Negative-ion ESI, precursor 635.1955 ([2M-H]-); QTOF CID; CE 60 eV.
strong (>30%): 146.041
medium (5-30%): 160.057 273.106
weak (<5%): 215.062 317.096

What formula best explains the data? C16H15FN2O4. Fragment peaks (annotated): 146.041 C9H5FN-. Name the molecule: 2-[4-(6-fluoroquinoline-8-carbonyl)morpholin-3-yl]acetic acid. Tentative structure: O=C(O)CC1COCCN1C(=O)c1cc(F)cc2cccnc12.
